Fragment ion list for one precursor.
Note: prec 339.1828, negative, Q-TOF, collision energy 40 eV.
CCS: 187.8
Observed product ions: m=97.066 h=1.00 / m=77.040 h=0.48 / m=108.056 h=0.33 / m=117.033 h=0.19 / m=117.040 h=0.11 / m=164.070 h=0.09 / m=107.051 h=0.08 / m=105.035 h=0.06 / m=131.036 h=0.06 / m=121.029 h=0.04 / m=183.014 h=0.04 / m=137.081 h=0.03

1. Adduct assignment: [M-H]-
2. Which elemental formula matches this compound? C19H24N4O2
3. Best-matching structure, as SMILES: O=C(NCc1nnc2n1CCC2)C(OC1CCCC1)c1ccccc1
